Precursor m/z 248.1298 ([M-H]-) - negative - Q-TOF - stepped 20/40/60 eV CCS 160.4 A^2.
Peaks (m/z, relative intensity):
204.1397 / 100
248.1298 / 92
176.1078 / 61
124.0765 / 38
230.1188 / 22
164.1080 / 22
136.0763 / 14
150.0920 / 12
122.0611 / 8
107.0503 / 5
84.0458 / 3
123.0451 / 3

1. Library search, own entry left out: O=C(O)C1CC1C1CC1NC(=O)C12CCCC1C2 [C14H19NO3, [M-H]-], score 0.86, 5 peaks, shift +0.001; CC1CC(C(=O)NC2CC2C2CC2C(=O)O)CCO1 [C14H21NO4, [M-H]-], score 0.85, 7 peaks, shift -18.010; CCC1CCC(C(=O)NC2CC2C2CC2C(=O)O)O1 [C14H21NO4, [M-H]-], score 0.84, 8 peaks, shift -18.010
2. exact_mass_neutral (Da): 249.1365
3. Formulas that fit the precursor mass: C14H19NO3 (+2.3 ppm), C9H20ClN5O (+5.8 ppm), C7H16FN7O2 (+8.5 ppm); 8 CHNOPSFCl formulas within 10 ppm
4. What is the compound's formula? C14H19NO3
5. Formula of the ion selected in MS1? C14H18NO3-
6. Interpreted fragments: 230.1188 C14H16NO2-; 204.1397 C13H18NO-; 176.1078 C11H14NO-; 164.1080 C10H14NO-; 150.0920 C9H12NO-; 136.0763 C8H10NO-; 124.0765 C7H10NO-; 122.0611 C7H8NO-
7. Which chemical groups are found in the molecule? carboxylic acid; amide
8. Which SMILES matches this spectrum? C1(NC(=O)C2(C)CC(=C)C2)CC1C1CC1C(=O)O
9. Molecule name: (1RS,1'RS&,2RS,2'RS&)-2'-(1-methyl-3-methylidenecyclobutaneamido)-[1,1'-bi(cyclopropane)]-2-carboxylic acid
